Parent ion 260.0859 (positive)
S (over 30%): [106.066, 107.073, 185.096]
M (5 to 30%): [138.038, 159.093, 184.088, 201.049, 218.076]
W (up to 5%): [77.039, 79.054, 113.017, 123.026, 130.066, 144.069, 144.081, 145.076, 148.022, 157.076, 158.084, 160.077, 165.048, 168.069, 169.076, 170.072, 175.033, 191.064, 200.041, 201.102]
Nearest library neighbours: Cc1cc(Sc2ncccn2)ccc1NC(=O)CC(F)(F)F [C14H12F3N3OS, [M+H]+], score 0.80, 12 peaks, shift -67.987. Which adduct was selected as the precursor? [M+H]+. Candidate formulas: C7H12F3N3O4 (+2.4 ppm), C13H13N3OS (+2.7 ppm), C11H15FNO3P (+4.9 ppm), C5H9F4N7O (-7.1 ppm), C7H16Cl2FN5 (+7.5 ppm); 25 CHNOPSFCl formulas within 10 ppm. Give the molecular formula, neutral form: C13H13N3OS. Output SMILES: CC(=O)Nc1ccc(Sc2ncccn2)cc1C. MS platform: Bruker timsTOF Pro 2. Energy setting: 40 eV. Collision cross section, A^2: 158.1.
